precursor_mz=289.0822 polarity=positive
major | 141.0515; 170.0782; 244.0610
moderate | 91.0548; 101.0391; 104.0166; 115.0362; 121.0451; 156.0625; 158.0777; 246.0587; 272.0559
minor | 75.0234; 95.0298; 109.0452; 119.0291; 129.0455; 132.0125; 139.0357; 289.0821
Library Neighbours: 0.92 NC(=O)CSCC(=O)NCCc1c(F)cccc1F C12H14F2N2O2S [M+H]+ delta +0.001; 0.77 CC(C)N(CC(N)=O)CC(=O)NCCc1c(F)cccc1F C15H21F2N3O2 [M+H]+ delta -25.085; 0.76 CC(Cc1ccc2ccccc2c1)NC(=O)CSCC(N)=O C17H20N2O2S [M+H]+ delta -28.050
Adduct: [M+H]+
Formula: C12H14F2N2O2S
Fragments: 272.0559 C12H12F2NO2S+, 244.0610 C11H12F2NOS+, 170.0782 C9H10F2N+, 141.0515 C8H7F2+, 121.0451 C8H6F+, 115.0362 C6H5F2+, 104.0166 C3H6NOS+, 101.0391 C8H5+
Groups: amide, thioether, benzene ring, aryl fluoride
Smiles: NC(=O)CSCC(=O)NCCc1cccc(F)c1F
Instrument: Bruker timsTOF Pro 2
Collision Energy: 20/40/60 eV combined
Ccs: 161.0
